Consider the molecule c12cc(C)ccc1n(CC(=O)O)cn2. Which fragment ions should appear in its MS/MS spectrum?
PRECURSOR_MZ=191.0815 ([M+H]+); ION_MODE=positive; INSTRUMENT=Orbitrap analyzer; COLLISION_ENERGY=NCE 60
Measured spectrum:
above 30% of base peak: 145.0757 [C9H9N2+]. 5-30%: 91.0539, 118.0648, 131.0601 [C8H7N2+], 132.0679 [C8H8N2+], 133.0756 [C8H9N2+], 146.0835 [C9H10N2+]. below 5%: 106.0648.
